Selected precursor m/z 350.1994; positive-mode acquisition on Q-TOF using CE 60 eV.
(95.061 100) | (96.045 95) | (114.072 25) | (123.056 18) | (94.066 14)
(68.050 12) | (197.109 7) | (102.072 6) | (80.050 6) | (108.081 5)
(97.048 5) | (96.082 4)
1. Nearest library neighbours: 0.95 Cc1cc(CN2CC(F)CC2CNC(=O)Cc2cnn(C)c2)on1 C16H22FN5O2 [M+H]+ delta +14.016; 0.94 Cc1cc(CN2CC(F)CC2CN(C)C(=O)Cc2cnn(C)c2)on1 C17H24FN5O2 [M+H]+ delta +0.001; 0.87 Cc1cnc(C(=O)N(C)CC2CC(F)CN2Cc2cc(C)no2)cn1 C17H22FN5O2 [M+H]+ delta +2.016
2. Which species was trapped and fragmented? [M+H]+
3. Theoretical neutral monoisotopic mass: 349.1914
4. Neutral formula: C17H24FN5O2
5. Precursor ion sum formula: C17H25FN5O2+
6. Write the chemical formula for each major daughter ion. 197.109 C10H14FN2O+, 114.072 C6H9FN+, 102.072 C5H9FN+, 96.082 C6H10N+, 68.050 C4H6N+
7. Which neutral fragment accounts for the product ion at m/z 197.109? C7H11N3O
8. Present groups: amide; tertiary amine; pyrrolidine; pyrazole
9. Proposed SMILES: Cc1cc(CN2CC(F)CC2CN(C)C(=O)Cc2cc(C)[nH]n2)on1
